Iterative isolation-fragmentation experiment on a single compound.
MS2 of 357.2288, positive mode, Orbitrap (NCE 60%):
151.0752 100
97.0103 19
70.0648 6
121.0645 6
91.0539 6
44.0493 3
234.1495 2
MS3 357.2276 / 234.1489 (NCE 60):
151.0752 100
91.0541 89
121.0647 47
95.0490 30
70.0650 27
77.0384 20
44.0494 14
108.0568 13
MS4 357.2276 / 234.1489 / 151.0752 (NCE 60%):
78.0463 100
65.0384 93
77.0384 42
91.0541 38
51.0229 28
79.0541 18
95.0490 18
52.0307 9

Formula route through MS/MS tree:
C20H29N4O2+, minus C6H9N3 gives C14H20NO2+, minus C5H9N gives C9H11O2+
adduct: [M+H]+
formula: C20H28N4O2
smiles: C1CCC(N(C)c2ncc(C)cn2)CN1Cc1cc(OC)cc(OC)c1
name: N-{1-[(3,5-dimethoxyphenyl)methyl]piperidin-3-yl}-N,5-dimethylpyrimidin-2-amine
